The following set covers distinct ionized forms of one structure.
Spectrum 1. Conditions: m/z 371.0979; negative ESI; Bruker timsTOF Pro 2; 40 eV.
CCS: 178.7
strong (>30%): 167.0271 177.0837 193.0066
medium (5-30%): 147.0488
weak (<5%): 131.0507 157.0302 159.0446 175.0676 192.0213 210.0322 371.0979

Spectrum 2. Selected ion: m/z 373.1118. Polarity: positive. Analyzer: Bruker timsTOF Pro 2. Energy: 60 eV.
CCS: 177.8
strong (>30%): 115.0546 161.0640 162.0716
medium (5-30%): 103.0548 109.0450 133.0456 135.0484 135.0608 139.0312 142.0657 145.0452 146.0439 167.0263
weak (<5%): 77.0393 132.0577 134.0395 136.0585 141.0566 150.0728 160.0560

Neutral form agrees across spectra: 372.1052 from 371.0979 as [M-H]-, 372.1045 from 373.1118 as [M+H]+.
{"formula": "C20H18ClFN2O2", "fragments": "from the [M+H]+ precursor, 167.0263 C9H8ClO+; 162.0716 C10H9FN+; 161.0640 C10H8FN+; 139.0312 C8H8Cl+; 115.0546 C9H7+", "smiles": "c12cc(Cl)cc(CC(=O)NCCc3c[nH]c4cc(F)ccc34)c1OCC2", "name": "2-(5-chloro-2,3-dihydro-1-benzofuran-7-yl)-N-[2-(6-fluoro-1H-indol-3-yl)ethyl]acetamide"}
